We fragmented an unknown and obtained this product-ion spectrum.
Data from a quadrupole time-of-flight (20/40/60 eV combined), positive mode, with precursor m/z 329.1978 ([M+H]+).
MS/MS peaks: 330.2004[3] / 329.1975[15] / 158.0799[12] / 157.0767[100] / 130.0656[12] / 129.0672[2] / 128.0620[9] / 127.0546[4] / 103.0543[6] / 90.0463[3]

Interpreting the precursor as [M+H]+ gives M = 329.1978 - 1.0073, i.e. 328.1905 Da.
For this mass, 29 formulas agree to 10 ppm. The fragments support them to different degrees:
C11H24N10S -0.3 ppm, 19%
C9H26FN8O2P +1.5 ppm, 88%
C15H25FN4O3 -1.7 ppm, 21%
C18H24N4O2 +1.8 ppm, 98%
C11H21FN10O +6.5 ppm, 27%
Most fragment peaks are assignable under C18H24N4O2, so it is kept (+1.8 ppm, RDBE 9).
Main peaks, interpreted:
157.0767 C10H9N2+, loss of C8H16N2O2
130.0656 C9H8N+, loss of C9H17N3O2
128.0620 C10H8+, loss of C8H17N4O2
127.0546 C10H7+, loss of C8H18N4O2
103.0543 C8H7+, loss of C10H18N4O2
The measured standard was 2-methoxy-N-(1-{[4-(1H-pyrazol-1-yl)phenyl]methyl}piperidin-4-yl)acetamide (C18H24N4O2), SMILES COCC(=O)NC1CCN(Cc2ccc(-n3cccn3)cc2)CC1.
